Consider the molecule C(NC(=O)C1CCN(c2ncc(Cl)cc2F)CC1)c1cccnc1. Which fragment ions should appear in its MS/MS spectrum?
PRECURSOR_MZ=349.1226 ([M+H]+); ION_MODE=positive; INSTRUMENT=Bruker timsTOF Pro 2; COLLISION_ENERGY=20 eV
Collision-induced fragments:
109.0765 ; intensité 6 C6H9N2+
159.0124 ; intensité 7 C6H5ClFN2+
213.0596 ; intensité 18 C10H11ClFN2+
241.0547 ; intensité 85 C11H11ClFN2O+
349.1230 ; intensité 100 C17H19ClFN4O+
